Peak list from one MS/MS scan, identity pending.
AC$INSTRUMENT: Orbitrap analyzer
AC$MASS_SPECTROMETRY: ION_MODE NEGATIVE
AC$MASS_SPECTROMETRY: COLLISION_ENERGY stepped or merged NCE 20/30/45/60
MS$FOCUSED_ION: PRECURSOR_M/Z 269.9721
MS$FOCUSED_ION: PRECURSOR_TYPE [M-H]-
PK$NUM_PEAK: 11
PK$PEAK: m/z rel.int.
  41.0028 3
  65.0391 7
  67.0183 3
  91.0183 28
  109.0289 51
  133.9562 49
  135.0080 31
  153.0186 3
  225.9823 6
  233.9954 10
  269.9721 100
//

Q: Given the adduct [M-H]-, what is the neutral mass? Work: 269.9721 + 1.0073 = 270.9794 Da.
Mass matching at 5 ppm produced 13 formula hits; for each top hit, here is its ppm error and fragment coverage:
C10H7ClNO4P -2.8 ppm, 100%
C7H7F2NO4S2 +3.4 ppm, 66%
C11H7Cl2NO3 -3.4 ppm, 99%
Coverage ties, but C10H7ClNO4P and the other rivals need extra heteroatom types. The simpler C11H7Cl2NO3 is right (-3.4 ppm; RDBE 8).
Major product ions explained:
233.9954 C11H5ClNO3-, loss of hydrogen chloride (ClH)
225.9823 C10H6Cl2NO-, loss of CO2
135.0080 C7H3O3-, loss of C4H3Cl2N
133.9562 C4H2Cl2N-, loss of C7H4O3
109.0289 C6H5O2-, loss of C5HCl2NO
91.0183 C6H3O-, loss of C5H3Cl2NO2
65.0391 C5H5-, loss of C6HCl2NO3
Bond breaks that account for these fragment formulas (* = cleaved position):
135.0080 *C(=O)c1c(O)cccc1O
133.9562 *c1cc(Cl)c(Cl)[nH]1
109.0289 *c1c(O)cccc1O
Which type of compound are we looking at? Organic oxygen compounds > Organooxygen compounds
Which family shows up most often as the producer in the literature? Pseudomonadaceae
The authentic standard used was Pyoluteorin, C11H7Cl2NO3, SMILES O=C(c1cc(Cl)c(Cl)[nH]1)c1c(O)cccc1O.
